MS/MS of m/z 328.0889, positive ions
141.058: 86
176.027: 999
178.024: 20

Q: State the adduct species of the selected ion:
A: [M+H]+
Q: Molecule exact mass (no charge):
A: 327.0808
Q: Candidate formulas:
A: C10H19FN3O4PS (-0.5 ppm), C14H18ClN3O2S (+2.4 ppm), C12H9N9O3 (-3.7 ppm), C15H10F5N3 (+6.5 ppm), C16H16ClF2NO2 (-6.5 ppm); 73 CHNOPSFCl formulas within 10 ppm
Q: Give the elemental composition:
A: C14H18ClN3O2S
Q: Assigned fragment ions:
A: 176.027 C10H7ClN+; 141.058 C10H7N+
Q: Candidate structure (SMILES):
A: CN(C)S(=O)(=O)CCNCc1ccc(Cl)c2cccnc12
Q: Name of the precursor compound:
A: 2-{[(5-chloroquinolin-8-yl)methyl]amino}-N,N-dimethylethane-1-sulfonamide
Q: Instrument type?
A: Bruker timsTOF Pro 2
Q: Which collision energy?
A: 40 eV
Q: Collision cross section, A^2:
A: 168.9
